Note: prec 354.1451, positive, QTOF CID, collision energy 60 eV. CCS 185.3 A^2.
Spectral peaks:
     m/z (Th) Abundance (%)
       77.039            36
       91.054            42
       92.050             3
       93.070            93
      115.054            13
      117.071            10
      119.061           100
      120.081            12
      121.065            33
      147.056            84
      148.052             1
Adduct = [M+H]+
Formula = C19H19N3O4
Smiles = Cc1ccccc1C(CC(=O)O)NC(=O)Cn1c(=O)[nH]c2ccccc21
Name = 3-(2-methylphenyl)-3-[2-(2-oxo-2,3-dihydro-1H-1,3-benzodiazol-1-yl)acetamido]propanoic acid
